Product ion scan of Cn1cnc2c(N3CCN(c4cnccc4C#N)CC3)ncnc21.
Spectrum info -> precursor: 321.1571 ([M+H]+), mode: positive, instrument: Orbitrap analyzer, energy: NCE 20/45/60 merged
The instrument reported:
44.0494 : 8% [C2H6N+], 133.0508 : 6% [C6H5N4+], 135.0664 : 7% [C6H7N4+], 146.0711 : 9% [C8H8N3+], 149.0821 : 12%, 176.0930 : 85% [C8H10N5+], 202.1089 : 5% [C10H12N5+], 293.1246 : 6% [C14H13N8+]
321.1566 : 100% [C16H17N8+]
